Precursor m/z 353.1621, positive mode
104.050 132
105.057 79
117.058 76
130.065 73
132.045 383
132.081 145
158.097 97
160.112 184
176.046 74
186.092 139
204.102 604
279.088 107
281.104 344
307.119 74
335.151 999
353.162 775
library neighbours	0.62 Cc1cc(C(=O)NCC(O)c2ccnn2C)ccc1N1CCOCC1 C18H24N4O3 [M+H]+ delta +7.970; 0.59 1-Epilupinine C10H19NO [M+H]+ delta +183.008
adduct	[M+H]+
formula	C19H20N4O3
fragments	335.151 C19H19N4O2+, 281.104 C15H13N4O2+, 204.102 C12H14NO2+, 186.092 C12H12NO+, 160.112 C11H14N+, 132.081 C9H10N+, 132.045 C8H6NO+, 104.050 C7H6N+
neutral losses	H2O (water) to 335.151
smiles	Cc1noc2ncc(NC(=O)c3ccc(N4CCC(O)CC4)cc3)cc12
name	4-(4-hydroxypiperidin-1-yl)-N-{3-methyl-[1,2]oxazolo[5,4-b]pyridin-5-yl}benzamide
instrument	Bruker timsTOF Pro 2
collision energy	20/40/60 eV combined
ccs	200.0
